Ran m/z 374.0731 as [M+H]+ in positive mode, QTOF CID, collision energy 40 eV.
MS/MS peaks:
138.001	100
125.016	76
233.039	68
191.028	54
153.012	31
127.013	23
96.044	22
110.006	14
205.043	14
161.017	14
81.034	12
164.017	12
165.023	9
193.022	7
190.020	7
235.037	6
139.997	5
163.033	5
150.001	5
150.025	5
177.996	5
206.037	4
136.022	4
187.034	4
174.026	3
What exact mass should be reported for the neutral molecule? 373.0652
Proposed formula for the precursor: C18H17ClN3O2S+
Propose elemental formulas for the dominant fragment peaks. 233.039 C11H9N2O2S+, 191.028 C9H7N2OS+, 153.012 C6H5N2OS+, 138.001 C6H4NOS+, 125.016 C7H6Cl+
Give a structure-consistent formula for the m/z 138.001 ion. C6H4NOS+
Lost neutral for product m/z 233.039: C7H8ClN
Diagnostic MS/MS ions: 125.016 = chlorobenzyl
Anyone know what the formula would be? C18H16ClN3O2S
Unsaturation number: 12
functional_groups: amide; thioether; benzene ring; pyridine; aryl chloride
SMILES: C(Sc1ncccc1C(=O)NCc1cccc(Cl)c1)c1cc(C)on1
Compound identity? N-[(3-chlorophenyl)methyl]-2-{[(5-methyl-1,2-oxazol-3-yl)methyl]sulfanyl}pyridine-3-carboxamide
